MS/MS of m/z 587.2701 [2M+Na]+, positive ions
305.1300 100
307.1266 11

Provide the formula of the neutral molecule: C14H22N2O2S. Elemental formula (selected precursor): C28H44N4NaO4S2+. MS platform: Bruker timsTOF Pro 2. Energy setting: 20 eV. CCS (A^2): 238.8.
